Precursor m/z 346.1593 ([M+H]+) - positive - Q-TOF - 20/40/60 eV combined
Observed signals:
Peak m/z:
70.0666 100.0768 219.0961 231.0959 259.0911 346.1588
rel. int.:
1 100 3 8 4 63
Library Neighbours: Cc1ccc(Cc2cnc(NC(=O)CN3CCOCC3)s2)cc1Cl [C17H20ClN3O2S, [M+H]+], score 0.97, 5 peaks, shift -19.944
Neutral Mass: 345.1511
Formula: C18H23N3O2S
Precursor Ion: C18H24N3O2S+
Fragments: 259.0911 C14H15N2OS+; 231.0959 C13H15N2S+; 100.0768 C5H10NO+
Groups: amide; tertiary amine; benzene ring; morpholine; thiazole
Smiles: Cc1ccc(Cc2sc(NC(=O)CN3CCOCC3)nc2C)cc1
